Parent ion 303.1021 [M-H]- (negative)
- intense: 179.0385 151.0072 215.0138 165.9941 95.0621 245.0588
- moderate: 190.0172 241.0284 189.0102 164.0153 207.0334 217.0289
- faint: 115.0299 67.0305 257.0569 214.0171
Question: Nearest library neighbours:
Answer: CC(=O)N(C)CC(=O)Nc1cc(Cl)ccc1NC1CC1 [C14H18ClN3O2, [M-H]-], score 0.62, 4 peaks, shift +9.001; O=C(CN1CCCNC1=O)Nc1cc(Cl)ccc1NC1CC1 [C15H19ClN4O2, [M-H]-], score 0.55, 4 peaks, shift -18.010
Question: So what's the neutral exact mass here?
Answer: 304.1091
Question: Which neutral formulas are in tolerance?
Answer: C15H17ClN4O (+0.9 ppm), C18H18F2S (-1.2 ppm), C10H22FO7P (+2.2 ppm), C8H14ClFN10 (+6.0 ppm); 53 CHNOPSFCl formulas within 10 ppm
Question: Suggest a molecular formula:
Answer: C15H17ClN4O
Question: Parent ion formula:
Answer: C15H16ClN4O-
Question: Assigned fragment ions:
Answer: 215.0138 C10H4ClN4-, 179.0385 C9H8ClN2-, 165.9941 C7H3ClN2O-, 151.0072 C7H4ClN2-, 95.0621 C5H7N2-
Question: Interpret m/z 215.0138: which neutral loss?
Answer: C5H12O
Question: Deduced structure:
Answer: CCn1cc(C(=O)Nc2cc(Cl)ccc2NC2CC2)cn1
Question: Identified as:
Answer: N-[5-chloro-2-(cyclopropylamino)phenyl]-1-ethyl-1H-pyrazole-4-carboxamide
Question: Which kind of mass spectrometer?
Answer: Bruker timsTOF Pro 2
Question: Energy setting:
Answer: 40 eV
Question: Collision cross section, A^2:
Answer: 177.9
